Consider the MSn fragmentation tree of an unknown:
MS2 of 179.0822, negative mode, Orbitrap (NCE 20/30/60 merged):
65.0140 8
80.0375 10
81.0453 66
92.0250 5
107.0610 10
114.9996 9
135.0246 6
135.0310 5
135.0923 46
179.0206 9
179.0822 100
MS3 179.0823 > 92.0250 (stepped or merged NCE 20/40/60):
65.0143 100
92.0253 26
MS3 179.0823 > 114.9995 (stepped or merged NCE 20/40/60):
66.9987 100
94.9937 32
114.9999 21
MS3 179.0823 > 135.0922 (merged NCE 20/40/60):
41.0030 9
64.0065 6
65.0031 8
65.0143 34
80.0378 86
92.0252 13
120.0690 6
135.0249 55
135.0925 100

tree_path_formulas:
C9H11N2O2- -(CO2)-> C8H11N2-
Adduct: [M-H]-
Formula: C9H12N2O2
Smiles: O=C(O)CC1CCn2cncc2C1
